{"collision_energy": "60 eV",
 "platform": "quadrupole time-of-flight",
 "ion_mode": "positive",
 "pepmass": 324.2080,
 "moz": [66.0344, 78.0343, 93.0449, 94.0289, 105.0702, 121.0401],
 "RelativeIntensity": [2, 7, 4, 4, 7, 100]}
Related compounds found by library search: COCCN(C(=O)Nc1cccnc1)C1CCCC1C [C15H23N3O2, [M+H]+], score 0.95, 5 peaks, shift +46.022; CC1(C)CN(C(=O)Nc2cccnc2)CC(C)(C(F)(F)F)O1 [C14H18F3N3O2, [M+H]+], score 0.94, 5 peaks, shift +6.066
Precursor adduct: [M+H]+
Chemical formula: C20H25N3O
Which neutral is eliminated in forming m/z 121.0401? C14H21N
Q: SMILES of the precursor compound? Cc1ccc(CCC2CCN(C(=O)Nc3cccnc3)CC2)cc1
